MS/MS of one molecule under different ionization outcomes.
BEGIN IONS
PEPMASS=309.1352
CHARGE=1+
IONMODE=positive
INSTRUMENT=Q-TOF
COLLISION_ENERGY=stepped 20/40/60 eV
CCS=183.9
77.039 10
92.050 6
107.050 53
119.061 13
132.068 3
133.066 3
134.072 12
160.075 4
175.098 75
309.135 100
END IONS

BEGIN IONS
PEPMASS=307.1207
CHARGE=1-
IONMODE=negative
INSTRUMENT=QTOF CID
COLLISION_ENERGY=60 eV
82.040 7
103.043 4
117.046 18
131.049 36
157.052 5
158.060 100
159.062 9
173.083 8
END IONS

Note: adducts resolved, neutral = 308.1279 from 309.1352 as [M+H]+, 308.1280 from 307.1207 as [M-H]-.
formula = C17H16N4O2
fragments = from the [M-H]- precursor, 173.083 C9H9N4-, 157.052 C8H5N4-, 103.043 C7H5N-, 82.040 C3H4N3-
smiles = Cn1cnc(-c2cccc(NC(=O)Cc3ccc(O)cc3)c2)n1
